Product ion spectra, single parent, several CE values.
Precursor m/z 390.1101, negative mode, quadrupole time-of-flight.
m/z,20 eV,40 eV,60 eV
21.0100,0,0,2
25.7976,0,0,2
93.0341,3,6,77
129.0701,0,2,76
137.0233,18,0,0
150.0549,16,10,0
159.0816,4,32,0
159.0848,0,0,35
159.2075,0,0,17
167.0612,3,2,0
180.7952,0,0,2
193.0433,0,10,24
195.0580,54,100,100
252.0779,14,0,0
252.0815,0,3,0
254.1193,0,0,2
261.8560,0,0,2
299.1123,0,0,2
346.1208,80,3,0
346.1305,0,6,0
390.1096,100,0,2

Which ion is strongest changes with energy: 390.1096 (C20H21ClNO5-) at the low end, 195.0580 (C11H12ClO-) at the high end.
- Adduct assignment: [M-H]-
- What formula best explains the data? C20H22ClNO5
- Predicted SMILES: Cc1oc(CN(C)C(=O)C2(c3ccc(Cl)cc3)CCOCC2)cc1C(=O)O
